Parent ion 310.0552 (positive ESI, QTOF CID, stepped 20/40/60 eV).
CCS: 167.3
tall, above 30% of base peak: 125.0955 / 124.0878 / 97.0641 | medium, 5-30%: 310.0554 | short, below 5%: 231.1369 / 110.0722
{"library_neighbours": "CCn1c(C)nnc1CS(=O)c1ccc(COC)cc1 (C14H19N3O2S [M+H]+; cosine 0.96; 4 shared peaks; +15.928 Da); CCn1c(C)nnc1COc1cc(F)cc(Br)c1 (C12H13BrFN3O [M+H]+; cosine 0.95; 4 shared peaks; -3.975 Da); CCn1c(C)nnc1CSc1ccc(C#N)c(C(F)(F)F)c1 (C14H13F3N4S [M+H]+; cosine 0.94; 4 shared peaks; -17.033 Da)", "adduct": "[M+H]+", "formula": "C13H16BrN3O", "fragments": "124.0878 C6H10N3+", "groups": "benzene ring; aryl bromide", "smiles": "CCn1c(C)nnc1COc1ccc(Br)cc1C"}
